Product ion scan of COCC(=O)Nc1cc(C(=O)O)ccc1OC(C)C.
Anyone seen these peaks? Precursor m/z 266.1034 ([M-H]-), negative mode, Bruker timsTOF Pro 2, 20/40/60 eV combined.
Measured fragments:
LARGE [30-100%]: 107.038 [C6H5NO-] 179.059 [C9H9NO3-] 222.114 [C12H16NO3-]
MEDIUM [5-30%]: 266.104 [C13H16NO5-]
SMALL [0-5%]: 134.025 [C7H4NO2-] 146.026 [C8H4NO2-] 164.035 [C8H6NO3-] 178.014 [C8H4NO4-] 223.048 [C10H9NO5-] 224.058 [C10H10NO5-]
